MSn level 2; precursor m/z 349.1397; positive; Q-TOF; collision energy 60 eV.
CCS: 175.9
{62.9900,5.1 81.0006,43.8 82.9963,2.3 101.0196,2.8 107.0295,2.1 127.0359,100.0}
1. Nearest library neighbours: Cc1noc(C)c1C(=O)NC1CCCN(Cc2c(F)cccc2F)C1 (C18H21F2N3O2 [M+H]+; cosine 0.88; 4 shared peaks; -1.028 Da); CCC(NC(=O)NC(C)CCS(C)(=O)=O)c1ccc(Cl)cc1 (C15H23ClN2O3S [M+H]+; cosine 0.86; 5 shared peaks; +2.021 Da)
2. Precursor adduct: [M+H]+
3. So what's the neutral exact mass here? 348.1319
4. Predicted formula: C15H22F2N2O3S
5. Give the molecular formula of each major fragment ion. 127.0359 C7H5F2+; 81.0006 CH5O2S+; 62.9900 CH3OS+
6. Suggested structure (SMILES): CCC(NC(=O)NC(C)CCS(C)(=O)=O)c1ccc(F)cc1F
7. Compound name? 1-[1-(2,4-difluorophenyl)propyl]-3-(4-methanesulfonylbutan-2-yl)urea
